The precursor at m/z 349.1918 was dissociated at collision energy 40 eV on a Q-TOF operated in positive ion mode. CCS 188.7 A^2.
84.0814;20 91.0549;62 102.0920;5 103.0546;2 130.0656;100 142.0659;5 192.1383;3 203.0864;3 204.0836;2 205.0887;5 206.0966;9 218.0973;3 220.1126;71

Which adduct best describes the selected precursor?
[M+H]+
Assigned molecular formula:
C22H24N2O2
Determine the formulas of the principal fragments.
192.1383 C12H18NO+; 142.0659 C10H8N+; 130.0656 C9H8N+; 102.0920 C5H12NO+; 91.0549 C7H7+; 84.0814 C5H10N+
Name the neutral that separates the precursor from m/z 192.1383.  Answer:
C10H7NO
What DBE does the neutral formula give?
12
Molecular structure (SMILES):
c1cccc2[nH]cc(CC(=O)N3CCC(OCc4ccccc4)CC3)c12
